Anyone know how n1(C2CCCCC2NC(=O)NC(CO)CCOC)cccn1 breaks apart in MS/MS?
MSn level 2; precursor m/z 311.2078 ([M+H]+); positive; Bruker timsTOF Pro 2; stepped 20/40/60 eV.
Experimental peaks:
strong (>30%): 81.0704 120.1027 192.1137
medium (5-30%): 77.0398 79.0552 98.0963 102.0932 121.1071 149.1059 166.1350 184.0587 279.1815
